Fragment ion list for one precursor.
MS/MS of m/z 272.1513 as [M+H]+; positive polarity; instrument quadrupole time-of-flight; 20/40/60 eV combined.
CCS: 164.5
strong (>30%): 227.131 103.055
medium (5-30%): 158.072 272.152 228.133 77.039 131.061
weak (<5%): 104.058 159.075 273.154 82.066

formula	C14H17N5O
smiles	c1nc(CN2CCCC2C(N)=O)nn1-c1ccccc1
